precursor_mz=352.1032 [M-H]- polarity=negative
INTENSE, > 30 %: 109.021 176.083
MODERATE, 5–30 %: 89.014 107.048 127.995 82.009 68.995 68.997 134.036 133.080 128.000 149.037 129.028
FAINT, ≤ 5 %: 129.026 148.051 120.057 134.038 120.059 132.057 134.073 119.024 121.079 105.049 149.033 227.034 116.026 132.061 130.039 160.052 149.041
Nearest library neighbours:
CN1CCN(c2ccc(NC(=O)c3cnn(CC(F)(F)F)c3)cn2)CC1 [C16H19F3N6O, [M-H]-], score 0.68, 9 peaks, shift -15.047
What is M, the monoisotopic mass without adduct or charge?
353.1100
Possible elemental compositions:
C11H20ClN5O6 (+0.8 ppm), C15H14F3N5O2 (+1.5 ppm), C15H17F2N5OS (-4.8 ppm), C18H21F2NS2 (+6.0 ppm); 84 CHNOPSFCl formulas within 10 ppm
Neutral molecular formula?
C15H14F3N5O2
Q: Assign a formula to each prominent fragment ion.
176.083 C9H10N3O-; 134.036 C6H4N3O-; 129.026 C5H3F2N2-; 89.014 C5HN2-; 68.995 CF3-
From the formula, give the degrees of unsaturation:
10
Structural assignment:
FC(F)(F)Cn1cc(C(=O)Nc2ccc(N3CCCC3=O)cn2)cn1
So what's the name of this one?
N-[5-(2-oxopyrrolidin-1-yl)pyridin-2-yl]-1-(2,2,2-trifluoroethyl)-1H-pyrazole-4-carboxamide
Instrument:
Bruker timsTOF Pro 2
Energy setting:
60 eV
CCS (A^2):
189.8
